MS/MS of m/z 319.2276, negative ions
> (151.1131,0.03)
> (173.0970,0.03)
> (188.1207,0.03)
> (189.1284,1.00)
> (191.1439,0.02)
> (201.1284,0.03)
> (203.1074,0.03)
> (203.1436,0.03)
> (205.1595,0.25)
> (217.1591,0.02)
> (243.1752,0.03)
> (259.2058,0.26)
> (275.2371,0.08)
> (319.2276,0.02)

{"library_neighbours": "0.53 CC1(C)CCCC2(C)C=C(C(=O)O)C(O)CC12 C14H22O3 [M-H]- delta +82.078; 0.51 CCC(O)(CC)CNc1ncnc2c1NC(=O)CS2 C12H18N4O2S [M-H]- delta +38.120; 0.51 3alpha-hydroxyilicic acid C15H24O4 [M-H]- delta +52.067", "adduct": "[M-H]-", "neutral_mass": "320.2351", "candidate_formulas": "C18H34F2S (-0.2 ppm), C20H32O3 (-0.8 ppm), C13H29FN6O2 (+4.0 ppm); 7 CHNOPSFCl formulas within 5 ppm", "formula": "C20H32O3", "fragments": "275.2371 C19H31O-; 259.2058 C18H27O-; 243.1752 C17H23O-; 205.1595 C14H21O-; 189.1284 C13H17O-", "smiles": "CC1=CC(=O)C2C(C)(C)CCCC2(C)C1CCC(C)CC(=O)O", "name": "6-Oxocativic acid", "instrument": "Orbitrap ID-X", "collision_energy": "NCE 60"}
